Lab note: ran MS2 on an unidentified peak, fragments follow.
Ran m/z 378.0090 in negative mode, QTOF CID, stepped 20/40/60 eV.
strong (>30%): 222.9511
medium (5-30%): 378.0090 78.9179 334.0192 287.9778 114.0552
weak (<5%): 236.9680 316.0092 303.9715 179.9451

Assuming [M-H]-, what neutral mass results? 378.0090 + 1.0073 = 379.0163 Da.
Elemental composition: C15H14BrN3O4, -1.3 ppm, RDBE 10.
What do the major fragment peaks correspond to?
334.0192 C14H13BrN3O2-, loss of carbon dioxide (CO2)
287.9778 C12H7BrN3O-, loss of C3H6O3
222.9511 C8H4BrN2O-, loss of C7H9NO3
114.0552 C5H8NO2-, loss of C10H5BrN2O2
78.9179 Br-, loss of C15H13N3O4; bromide
On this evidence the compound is 1-[2-(6-bromo-4-oxo-3,4-dihydroquinazolin-3-yl)acetyl]pyrrolidine-2-carboxylic acid (C15H14BrN3O4), SMILES n1cn(CC(=O)N2CCCC2C(=O)O)c(=O)c2cc(Br)ccc12.
